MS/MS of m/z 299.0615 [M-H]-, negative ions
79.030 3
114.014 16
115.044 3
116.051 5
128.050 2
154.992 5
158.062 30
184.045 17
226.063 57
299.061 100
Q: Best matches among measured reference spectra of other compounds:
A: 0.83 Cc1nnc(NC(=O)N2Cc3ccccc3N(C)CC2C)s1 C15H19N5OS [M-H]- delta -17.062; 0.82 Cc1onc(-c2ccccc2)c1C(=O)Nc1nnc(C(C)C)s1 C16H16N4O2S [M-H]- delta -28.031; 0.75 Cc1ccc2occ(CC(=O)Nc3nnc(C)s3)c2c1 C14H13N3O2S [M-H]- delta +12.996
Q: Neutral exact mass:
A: 300.0681
Q: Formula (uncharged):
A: C14H12N4O2S
Q: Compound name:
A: 5-methyl-N-(5-methyl-1,3,4-thiadiazol-2-yl)-3-phenyl-1,2-oxazole-4-carboxamide
Q: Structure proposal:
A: Cc1nnc(NC(=O)c2c(-c3ccccc3)noc2C)s1
Q: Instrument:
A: Bruker timsTOF Pro 2
Q: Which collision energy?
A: 20/40/60 eV combined
Q: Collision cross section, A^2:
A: 170.3
